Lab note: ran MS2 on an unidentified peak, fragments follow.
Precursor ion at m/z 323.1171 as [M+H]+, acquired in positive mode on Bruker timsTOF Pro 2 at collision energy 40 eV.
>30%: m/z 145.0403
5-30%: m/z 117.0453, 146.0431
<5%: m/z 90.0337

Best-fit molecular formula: C14H18N4O3S. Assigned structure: CNS(=O)(=O)C1CCN(C(=O)c2cn3ccccc3n2)CC1.
